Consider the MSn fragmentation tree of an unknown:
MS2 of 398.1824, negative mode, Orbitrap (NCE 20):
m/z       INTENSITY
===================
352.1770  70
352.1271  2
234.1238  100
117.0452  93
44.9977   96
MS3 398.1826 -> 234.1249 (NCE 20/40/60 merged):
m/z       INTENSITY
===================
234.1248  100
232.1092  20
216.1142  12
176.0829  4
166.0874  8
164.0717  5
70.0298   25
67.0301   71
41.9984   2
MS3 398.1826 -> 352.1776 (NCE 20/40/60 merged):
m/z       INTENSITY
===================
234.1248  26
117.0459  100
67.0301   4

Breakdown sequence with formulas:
C20H24N5O4- -(C8H8N2O2)-> C12H16N3O2-
C20H24N5O4- -(CH2O2)-> C19H22N5O2-
Which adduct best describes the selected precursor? [M+HCOO]-
What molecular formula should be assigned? C19H23N5O2
Predicted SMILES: OC1CC(Cn2cccn2)CC1NC(=O)CCn1ccc2cccnc21
